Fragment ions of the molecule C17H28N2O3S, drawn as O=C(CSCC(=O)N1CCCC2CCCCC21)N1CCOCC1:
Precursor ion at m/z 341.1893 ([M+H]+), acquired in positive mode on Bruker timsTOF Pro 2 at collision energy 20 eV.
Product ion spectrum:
341.190/100% [C17H29N2O3S+],202.054/54% [C8H12NO3S+],
254.122/33% [C13H20NO2S+],174.059/18% [C7H12NO2S+],
140.144/12% [C9H18N+],226.127/5% [C12H20NOS+],
204.051/3%,256.119/2%
CCS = 181.7
